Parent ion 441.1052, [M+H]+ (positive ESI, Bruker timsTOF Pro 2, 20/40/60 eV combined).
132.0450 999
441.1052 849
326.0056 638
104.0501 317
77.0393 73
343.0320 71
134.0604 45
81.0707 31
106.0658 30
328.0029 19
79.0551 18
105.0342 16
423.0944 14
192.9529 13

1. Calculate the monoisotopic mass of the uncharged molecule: 440.0973
2. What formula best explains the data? C20H22ClFN2O4S
3. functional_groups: amide, sulfonamide, benzene ring, aryl fluoride, aryl chloride
4. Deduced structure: O=C(NCC1CCCCO1)c1ccc(CNS(=O)(=O)c2ccc(F)c(Cl)c2)cc1
